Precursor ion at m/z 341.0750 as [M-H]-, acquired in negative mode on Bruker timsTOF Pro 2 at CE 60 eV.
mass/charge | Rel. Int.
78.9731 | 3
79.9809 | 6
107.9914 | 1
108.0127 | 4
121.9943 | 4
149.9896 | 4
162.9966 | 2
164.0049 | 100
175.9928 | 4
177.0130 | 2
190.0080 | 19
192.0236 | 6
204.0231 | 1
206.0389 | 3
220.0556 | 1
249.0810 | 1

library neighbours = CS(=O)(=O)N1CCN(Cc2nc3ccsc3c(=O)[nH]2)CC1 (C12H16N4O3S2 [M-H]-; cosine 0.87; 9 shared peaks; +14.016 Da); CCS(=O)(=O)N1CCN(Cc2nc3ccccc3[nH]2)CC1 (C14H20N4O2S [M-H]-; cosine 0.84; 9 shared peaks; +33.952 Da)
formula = C13H18N4O3S2
smiles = CCS(=O)(=O)N1CCN(Cc2nc3ccsc3c(=O)[nH]2)CC1
